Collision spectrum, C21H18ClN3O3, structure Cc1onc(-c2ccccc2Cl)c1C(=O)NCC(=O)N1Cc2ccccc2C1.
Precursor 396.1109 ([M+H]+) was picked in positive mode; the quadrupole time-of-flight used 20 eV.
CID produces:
strong (>30%): 120.0814 220.0168 277.0383 249.0435
medium (5-30%): 178.0062
weak (<5%): 396.1110
Ion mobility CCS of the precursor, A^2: 193.8
